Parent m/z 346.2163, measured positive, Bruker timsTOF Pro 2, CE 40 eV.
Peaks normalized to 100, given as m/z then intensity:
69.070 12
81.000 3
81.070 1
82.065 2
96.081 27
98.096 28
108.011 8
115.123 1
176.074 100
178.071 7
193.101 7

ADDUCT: [M+H]+
PRECURSOR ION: C16H32N3O3S+
FRAGMENTS: 176.074 C7H14NO2S+; 108.011 C2H6NO2S+; 98.096 C6H12N+; 96.081 C6H10N+; 81.000 CH5O2S+; 69.070 C5H9+
FORMULA: C16H31N3O3S
GROUPS: sulfonamide, urea, piperidine, long alkyl chain
SMILES: CC1CN(S(C)(=O)=O)CCC1NC(=O)NC1CCCCCCC1
